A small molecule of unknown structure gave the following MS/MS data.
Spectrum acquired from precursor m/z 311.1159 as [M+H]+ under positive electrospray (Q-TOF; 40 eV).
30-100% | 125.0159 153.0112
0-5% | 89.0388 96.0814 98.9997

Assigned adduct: [M+H]+. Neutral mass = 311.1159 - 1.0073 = 310.1086 Da.
44 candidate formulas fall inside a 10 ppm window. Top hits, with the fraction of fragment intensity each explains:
C15H19ClN2O3 +0.7 ppm, 100%
C14H19N2O4P +1.2 ppm, 100%
C13H15FN4O4 +2.9 ppm, 100%
C13H18N4O3S -4.3 ppm, 100%
C9H14N10OS +4.3 ppm, 100%
Coverage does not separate C15H19ClN2O3 from C14H19N2O4P; the formula is C15H19ClN2O3 (+0.7 ppm, RDBE 7).
Peak-by-peak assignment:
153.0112 C8H6ClO+, loss of C7H14N2O2
125.0159 C7H6Cl+, loss of C8H14N2O3; chlorobenzyl
96.0814 C6H10N+, loss of C9H10ClNO3
Candidate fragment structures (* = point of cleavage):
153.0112 *C(=O)c1cccc(Cl)c1C
125.0159 *c1cccc(Cl)c1C
Everything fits Cc1c(Cl)cccc1C(=O)N1CCCC(O)(CC(N)=O)C1, a C15H19ClN2O3 molecule.
